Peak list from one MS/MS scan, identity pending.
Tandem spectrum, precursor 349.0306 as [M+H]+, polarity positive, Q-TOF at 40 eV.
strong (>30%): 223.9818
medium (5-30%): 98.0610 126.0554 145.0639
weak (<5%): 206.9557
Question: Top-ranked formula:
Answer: C14H13BrN4O2
Question: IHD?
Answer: 10
Question: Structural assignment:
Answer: CN1CCC(C(=O)Nc2ccc3cc(Br)cnc3n2)C1=O
